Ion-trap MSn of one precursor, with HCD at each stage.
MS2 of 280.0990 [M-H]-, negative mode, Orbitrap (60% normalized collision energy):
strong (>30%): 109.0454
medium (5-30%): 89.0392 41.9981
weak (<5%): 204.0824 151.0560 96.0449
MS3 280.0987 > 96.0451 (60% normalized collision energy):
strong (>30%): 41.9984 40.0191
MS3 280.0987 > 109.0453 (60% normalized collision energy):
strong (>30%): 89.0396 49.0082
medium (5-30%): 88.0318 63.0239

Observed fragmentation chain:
C14H15FNO4- -(C9H9FO3)-> C5H6NO-
C14H15FNO4- -(C7H9NO4)-> C7H6F-
- Composition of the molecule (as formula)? C14H16FNO4
- Inferred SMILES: c1cc(C(=O)NC2(C(=O)O)CCOCC2)c(C)cc1F
